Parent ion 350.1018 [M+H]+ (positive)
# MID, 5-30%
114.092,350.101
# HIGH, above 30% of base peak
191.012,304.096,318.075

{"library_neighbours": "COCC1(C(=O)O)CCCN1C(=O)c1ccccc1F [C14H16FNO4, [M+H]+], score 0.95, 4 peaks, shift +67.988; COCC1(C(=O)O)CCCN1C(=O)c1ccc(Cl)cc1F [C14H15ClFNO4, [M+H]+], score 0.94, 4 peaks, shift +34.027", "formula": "C15H15F4NO4", "smiles": "COCC1(C(=O)O)CCCN1C(=O)c1ccc(F)cc1C(F)(F)F", "name": "1-[4-fluoro-2-(trifluoromethyl)benzoyl]-2-(methoxymethyl)pyrrolidine-2-carboxylic acid", "instrument": "Bruker timsTOF Pro 2", "collision_energy": "20 eV", "ccs": "163.4"}
